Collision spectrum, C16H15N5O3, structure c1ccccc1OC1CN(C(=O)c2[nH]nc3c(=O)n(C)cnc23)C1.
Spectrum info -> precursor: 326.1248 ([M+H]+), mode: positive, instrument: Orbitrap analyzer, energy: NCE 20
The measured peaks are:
strong (>30%): 195.0516 326.1255 [C16H16N5O3+] 133.0649 [C9H9O+]
medium (5-30%): 194.0676 [C7H8N5O2+] 190.0726 [C8H8N5O+] 150.0916 [C9H12NO+] 255.1134 105.0699 [C8H9+]
